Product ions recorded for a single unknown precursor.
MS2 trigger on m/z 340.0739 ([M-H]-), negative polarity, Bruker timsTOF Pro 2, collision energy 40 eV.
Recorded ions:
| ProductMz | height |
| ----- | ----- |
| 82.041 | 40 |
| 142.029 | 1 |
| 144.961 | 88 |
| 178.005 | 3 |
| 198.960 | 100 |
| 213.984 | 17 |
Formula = C14H17Cl2N5O
Smiles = CC(NC(=O)N(C)Cc1ncnn1C)c1ccc(Cl)c(Cl)c1
